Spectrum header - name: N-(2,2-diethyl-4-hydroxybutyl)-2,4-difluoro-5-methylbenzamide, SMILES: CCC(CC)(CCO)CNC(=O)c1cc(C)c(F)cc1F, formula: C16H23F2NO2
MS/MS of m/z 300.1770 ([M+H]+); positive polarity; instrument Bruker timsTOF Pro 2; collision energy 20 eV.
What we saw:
300.1777 613 C16H24F2NO2+
282.1668 732 C16H22F2NO+
254.1359 42 C14H18F2NO+
184.0575 250 C9H8F2NO+
172.0575 206 C8H8F2NO+
155.0308 999 C8H5F2O+
128.1437 49 C8H18N+
69.0703 28 C5H9+
